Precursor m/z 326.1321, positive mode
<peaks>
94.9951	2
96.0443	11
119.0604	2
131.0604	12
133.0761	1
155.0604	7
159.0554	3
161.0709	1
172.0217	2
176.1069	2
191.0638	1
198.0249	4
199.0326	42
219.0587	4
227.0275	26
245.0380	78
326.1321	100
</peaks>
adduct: [M+H]+
candidate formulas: C18H19N3OS (-0.2 ppm), C17H21ClFNO2 (+1.0 ppm), C13H22F2NO4P (-1.9 ppm), C14H22ClF2NO3 (-2.5 ppm); 20 CHNOPSFCl formulas within 5 ppm
formula: C18H19N3OS
fragments: 227.0275 C12H7N2OS+; 199.0326 C11H7N2S+; 96.0443 C5H6NO+
rdbe: 11
smiles: C1C(C)CCCN1C(=O)c1nc2ccccn2c1-c1ccsc1
name: 3-METHYL-1-[3-(THIOPHEN-3-YL)IMIDAZO[1,2-A]PYRIDINE-2-CARBONYL]PIPERIDINE
instrument: Orbitrap ID-X
collision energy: merged NCE 20/45/60
